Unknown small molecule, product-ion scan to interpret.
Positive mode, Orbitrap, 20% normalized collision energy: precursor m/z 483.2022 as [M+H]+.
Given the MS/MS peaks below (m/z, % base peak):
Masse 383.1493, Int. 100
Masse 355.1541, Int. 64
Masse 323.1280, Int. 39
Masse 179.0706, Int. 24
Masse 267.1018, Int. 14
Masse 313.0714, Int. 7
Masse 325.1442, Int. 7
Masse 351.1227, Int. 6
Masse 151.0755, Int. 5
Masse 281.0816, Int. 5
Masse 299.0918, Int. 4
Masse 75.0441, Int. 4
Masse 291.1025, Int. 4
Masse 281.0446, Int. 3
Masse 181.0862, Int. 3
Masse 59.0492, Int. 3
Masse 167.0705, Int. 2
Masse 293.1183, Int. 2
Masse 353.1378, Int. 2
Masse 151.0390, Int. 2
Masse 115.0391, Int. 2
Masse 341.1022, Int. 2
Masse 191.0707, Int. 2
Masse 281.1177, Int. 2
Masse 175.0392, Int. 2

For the [M+H]+ case the neutral comes to 483.2022 - 1.0073 = 482.1949 Da.
My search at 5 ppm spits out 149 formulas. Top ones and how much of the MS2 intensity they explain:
C28H26N4O4 -1.0 ppm, 98%
C22H27N8O3P +1.1 ppm, 98%
C27H30O8 +1.8 ppm, 100%
Fragment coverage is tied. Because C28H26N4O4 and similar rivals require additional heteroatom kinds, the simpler C27H30O8 is chosen (+1.8 ppm; RDBE 13).
MS2 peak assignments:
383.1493 C22H23O6+, loss of C5H8O2
355.1541 C21H23O5+, loss of C6H8O3
325.1442 C20H21O4+, loss of C7H10O4
323.1280 C20H19O4+, loss of C7H12O4
313.0714 C17H13O6+, loss of C10H18O2
267.1018 C17H15O3+, loss of C10H16O5
179.0706 C10H11O3+, loss of C17H20O5
Substructure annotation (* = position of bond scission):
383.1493 *C1c2cc3c(c4c2C2(CO4)C(=O)C(OC)=C(OC)C=C2CC(C)C1C)OCO3
313.0714 *CC1=CC(OC)=C(OC)C(=O)C12COc1c3c(cc(*)c12)OCO3
Structure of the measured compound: Heteroclitin D, C27H30O8, CC=C(C)C(=O)OC1c2cc3c(c4c2C2(CO4)C(=O)C(OC)=C(OC)C=C2CC(C)C1C)OCO3.
Natural-product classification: Shikimates and Phenylpropanoids > Lignans > Dibenzocyclooctadienes lignans
